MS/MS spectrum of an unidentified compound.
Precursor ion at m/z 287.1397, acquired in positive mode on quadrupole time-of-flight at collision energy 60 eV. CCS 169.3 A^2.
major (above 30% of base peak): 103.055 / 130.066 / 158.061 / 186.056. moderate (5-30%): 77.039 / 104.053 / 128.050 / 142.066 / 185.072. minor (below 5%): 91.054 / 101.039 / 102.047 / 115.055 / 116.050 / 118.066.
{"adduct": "[M+H]+", "formula": "C16H18N2O3", "smiles": "Cc1cccc2c(O)c(C(=O)NC3CCOCC3)cnc12"}
